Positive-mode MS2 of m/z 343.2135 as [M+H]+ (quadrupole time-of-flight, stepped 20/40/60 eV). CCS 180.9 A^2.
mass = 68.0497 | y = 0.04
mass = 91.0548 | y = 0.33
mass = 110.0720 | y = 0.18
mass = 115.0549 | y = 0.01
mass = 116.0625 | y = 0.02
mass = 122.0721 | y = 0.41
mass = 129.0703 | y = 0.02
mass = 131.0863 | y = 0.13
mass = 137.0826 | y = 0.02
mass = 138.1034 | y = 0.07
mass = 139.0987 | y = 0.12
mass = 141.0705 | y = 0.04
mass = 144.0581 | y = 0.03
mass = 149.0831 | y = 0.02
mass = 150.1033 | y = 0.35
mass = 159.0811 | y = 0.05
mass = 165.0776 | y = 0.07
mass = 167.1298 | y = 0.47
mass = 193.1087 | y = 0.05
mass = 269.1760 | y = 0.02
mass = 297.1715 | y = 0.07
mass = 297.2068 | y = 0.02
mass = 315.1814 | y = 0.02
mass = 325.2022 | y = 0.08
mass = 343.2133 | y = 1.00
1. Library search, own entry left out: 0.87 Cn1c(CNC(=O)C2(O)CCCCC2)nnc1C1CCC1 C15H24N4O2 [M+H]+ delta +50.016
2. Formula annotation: C19H26N4O2
3. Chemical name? N-[(5-cyclobutyl-4-methyl-4H-1,2,4-triazol-3-yl)methyl]-2-hydroxy-2-methyl-4-phenylbutanamide
4. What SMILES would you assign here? Cn1c(CNC(=O)C(C)(O)CCc2ccccc2)nnc1C1CCC1
